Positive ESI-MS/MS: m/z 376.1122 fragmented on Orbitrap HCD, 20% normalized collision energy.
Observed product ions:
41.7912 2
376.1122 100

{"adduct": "[M+H]+", "formula": "C18H18FN3O3S", "smiles": "O=C1CCc2cc(S(=O)(=O)N3CCCC3c3cccnc3)c(F)cc2N1", "name": "7-fluoro-6-{[2-(pyridin-3-yl)pyrrolidin-1-yl]sulfonyl}-1,2,3,4-tetrahydroquinolin-2-one"}
